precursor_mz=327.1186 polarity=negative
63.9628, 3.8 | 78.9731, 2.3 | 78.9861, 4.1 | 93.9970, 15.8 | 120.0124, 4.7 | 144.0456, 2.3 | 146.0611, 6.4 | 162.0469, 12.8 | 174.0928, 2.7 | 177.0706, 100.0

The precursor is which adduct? [M-H]-. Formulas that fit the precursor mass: C15H21FN2O3S (+0.6 ppm), C16H14F2N6 (+3.3 ppm), C15H24N2O2S2 (-6.2 ppm), C17H19F3O3 (-8.4 ppm); 58 CHNOPSFCl formulas within 10 ppm. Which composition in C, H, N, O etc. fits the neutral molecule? C15H21FN2O3S. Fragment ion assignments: 177.0706 C6H13N2O2S-; 162.0469 C5H10N2O2S-; 146.0611 C9H8NO-; 120.0124 C3H6NO2S-; 93.9970 CH4NO2S-; 78.9861 CH3O2S-; 63.9628 O2S-. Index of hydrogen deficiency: 6. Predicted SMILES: CS(=O)(=O)NC1CCN(C(=O)CCc2ccccc2F)CC1. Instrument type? Bruker timsTOF Pro 2. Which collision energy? 40 eV. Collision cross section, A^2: 182.3.
